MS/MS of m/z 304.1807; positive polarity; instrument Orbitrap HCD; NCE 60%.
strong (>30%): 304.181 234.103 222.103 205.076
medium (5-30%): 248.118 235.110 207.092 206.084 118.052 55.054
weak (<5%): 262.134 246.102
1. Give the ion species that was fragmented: [M+H]+
2. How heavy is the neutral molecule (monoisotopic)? 303.1735
3. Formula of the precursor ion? C20H22N3+
4. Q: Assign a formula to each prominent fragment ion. 248.118 C16H14N3+, 235.110 C15H13N3+, 234.103 C15H12N3+, 222.103 C14H12N3+, 207.092 C14H11N2+, 206.084 C14H10N2+, 205.076 C14H9N2+, 55.054 C4H7+
5. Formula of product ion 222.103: C14H12N3+
6. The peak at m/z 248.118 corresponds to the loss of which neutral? C4H8
7. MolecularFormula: C20H21N3
8. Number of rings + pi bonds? 12
9. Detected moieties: aniline nitrogen, benzene ring, piperidine, pyrimidine
10. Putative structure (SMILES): CC1CCCCN1c1nc(-c2ccccc2)nc2ccccc12
11. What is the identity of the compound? 4-(2-methylpiperidin-1-yl)-2-phenylquinazoline
